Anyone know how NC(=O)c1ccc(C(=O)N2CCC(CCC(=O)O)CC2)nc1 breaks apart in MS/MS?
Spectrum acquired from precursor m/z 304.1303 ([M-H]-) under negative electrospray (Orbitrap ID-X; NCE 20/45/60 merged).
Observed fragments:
41.998  29, 121.040  4, 261.124  7, 304.130  100
